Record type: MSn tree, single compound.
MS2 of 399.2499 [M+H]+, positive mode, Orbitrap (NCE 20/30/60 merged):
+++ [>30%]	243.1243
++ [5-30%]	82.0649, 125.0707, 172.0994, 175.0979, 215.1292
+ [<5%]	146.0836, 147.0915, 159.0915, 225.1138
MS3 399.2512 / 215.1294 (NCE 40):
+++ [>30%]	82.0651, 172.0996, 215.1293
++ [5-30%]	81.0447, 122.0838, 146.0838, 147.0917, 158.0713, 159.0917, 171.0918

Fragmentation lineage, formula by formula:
C21H31N6O2+, minus C9H16N2O2 gives C12H15N4+
formula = C21H30N6O2
smiles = CC(=O)N1CCC(CN(C)C(=O)c2cn(-c3nc(C)cc(C)n3)nc2C(C)C)C1
